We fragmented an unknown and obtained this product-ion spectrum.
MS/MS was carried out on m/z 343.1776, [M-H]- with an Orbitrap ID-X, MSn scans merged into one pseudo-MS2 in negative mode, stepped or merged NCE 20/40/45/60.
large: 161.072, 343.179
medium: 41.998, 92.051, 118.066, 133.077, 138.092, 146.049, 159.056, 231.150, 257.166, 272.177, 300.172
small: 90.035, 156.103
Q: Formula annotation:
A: C18H24N4O3
Q: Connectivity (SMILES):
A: N1CCC(CCC(=O)Nc2cccc(C3(C)NC(=O)NC3=O)c2)CC1
